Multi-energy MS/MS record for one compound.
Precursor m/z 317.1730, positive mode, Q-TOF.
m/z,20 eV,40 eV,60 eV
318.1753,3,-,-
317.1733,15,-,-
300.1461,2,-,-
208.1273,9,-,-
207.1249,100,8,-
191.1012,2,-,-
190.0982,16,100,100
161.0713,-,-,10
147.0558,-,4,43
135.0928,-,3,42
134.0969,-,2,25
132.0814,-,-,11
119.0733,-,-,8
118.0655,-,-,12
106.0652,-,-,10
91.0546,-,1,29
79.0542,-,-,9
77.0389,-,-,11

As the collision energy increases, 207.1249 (C10H15N4O+) gives way to 190.0982 (C10H12N3O+) as the dominant ion.
Which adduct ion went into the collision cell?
[M+H]+
Which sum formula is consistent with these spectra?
C15H20N6O2
Assigned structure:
NC(=O)c1cc(C2CCCN(Cc3nc(C4CC4)no3)C2)n[nH]1
